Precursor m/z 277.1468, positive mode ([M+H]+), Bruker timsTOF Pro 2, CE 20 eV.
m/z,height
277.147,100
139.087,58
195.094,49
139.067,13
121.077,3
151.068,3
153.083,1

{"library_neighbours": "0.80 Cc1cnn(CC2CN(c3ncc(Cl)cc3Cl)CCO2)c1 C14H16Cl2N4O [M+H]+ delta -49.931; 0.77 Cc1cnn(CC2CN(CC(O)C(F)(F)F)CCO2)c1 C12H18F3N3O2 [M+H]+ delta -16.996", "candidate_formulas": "C14H17FN4O (+3.2 ppm), C13H22ClFN2O (-3.4 ppm), C14H25FS2 (+4.9 ppm), C15H26Cl2 (-5.9 ppm), C7H14F2N10 (+8.8 ppm); 17 CHNOPSFCl formulas within 10 ppm", "formula": "C14H17FN4O", "fragments": "195.094 C10H12FN2O+, 139.087 C7H11N2O+, 139.067 C7H8FN2+", "smiles": "c1cc(N2CCOC(Cn3cc(C)cn3)C2)ncc1F", "name": "4-(5-fluoropyridin-2-yl)-2-[(4-methyl-1H-pyrazol-1-yl)methyl]morpholine"}
